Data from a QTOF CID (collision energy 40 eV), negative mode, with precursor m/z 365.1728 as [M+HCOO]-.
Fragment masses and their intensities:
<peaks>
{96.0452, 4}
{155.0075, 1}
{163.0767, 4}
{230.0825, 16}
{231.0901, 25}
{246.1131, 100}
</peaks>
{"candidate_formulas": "C17H24N2O4 (+3.1 ppm), C11H25N6O3P (+6.3 ppm), C10H21FN8O3 (+7.9 ppm); 28 CHNOPSFCl formulas within 10 ppm", "formula": "C17H24N2O4", "groups": "amide; alcohol; methoxy; benzene ring; piperidine", "smiles": "C1CCC(O)(CC(=O)NC)CN1C(=O)c1ccc(C)c(OC)c1"}
